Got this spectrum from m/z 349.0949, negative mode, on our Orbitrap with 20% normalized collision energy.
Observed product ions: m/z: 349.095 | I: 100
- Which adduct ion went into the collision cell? [M-H]-
- Composition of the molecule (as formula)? C13H17F3N4O2S
